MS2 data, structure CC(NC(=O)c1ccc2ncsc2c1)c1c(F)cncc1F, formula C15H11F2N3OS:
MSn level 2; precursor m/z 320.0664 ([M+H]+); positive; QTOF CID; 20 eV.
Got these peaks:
strong (>30%): 140.051 300.060 [C15H11FN3OS+] 320.067 [C15H12F2N3OS+]
medium (5-30%): 116.031 [C5H4F2N+] 120.045 162.002 [C8H4NOS+] 205.043 [C10H9N2OS+] 272.066 [C14H11FN3S+] 280.054 [C15H10N3OS+] 302.059 [C15H10F2N3S+]
weak (<5%): 112.056 161.017 [C8H5N2S+]
CCS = 177.0
